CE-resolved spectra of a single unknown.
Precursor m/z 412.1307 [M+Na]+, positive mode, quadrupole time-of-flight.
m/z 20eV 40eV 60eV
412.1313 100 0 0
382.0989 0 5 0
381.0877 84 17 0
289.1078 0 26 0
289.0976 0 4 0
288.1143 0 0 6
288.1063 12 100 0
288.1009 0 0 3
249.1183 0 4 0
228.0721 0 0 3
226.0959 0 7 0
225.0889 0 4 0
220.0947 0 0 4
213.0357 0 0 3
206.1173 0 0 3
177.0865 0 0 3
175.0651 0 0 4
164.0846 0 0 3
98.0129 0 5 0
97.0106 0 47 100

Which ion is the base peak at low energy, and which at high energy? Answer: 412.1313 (C19H23N3NaO4S+) and 97.0106 (C5H5S+), respectively.
Give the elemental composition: C19H23N3O4S
Name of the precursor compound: 1-{2-[6,7-dimethoxy-1-(thiophen-2-yl)-1,2,3,4-tetrahydroisoquinolin-2-yl]acetyl}-3-methylurea
Putative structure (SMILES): CNC(=O)NC(=O)CN1CCc2cc(OC)c(OC)cc2C1c1cccs1
